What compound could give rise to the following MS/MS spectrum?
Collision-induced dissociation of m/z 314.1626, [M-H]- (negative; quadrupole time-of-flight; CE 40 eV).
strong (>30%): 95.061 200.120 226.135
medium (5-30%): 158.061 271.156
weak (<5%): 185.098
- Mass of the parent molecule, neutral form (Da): 315.1695
- Deduce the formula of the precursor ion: C16H20N5O2-
- Annotate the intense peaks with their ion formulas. 271.156 C15H19N4O-; 226.135 C14H16N3-; 200.120 C12H14N3-; 158.061 C10H8NO-; 95.061 C5H7N2-
- Interpret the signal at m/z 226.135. C14H16N3-
- Detected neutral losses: CHNO (isocyanic acid) to 271.156
- Formula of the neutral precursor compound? C16H21N5O2
- Double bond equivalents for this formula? 9
- Groups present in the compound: amide; aniline nitrogen; urea; benzene ring; pyrazole
- Proposed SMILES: n1c(C)cc(C)n1Cc1cccc(NC(C)C(=O)NC(N)=O)c1
- Give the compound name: [2-({3-[(3,5-dimethyl-1H-pyrazol-1-yl)methyl]phenyl}amino)propanoyl]urea
